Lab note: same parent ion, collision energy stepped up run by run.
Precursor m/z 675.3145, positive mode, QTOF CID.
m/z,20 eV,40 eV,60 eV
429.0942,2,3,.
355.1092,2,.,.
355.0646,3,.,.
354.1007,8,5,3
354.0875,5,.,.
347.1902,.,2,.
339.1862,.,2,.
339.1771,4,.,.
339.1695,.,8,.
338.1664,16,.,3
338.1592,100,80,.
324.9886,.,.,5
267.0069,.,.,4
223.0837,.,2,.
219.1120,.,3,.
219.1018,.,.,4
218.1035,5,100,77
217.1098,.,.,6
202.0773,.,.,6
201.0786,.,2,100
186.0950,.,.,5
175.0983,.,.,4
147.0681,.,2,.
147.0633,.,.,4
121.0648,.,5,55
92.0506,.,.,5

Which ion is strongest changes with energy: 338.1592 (C18H20N5O2+) at the low end, 201.0786 (C10H9N4O+) at the high end.
Precursor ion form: [2M+H]+. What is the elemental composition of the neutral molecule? C18H19N5O2. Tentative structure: CC(NC(=O)Nc1cnn(Cc2ccccn2)c1)c1cccc(O)c1.
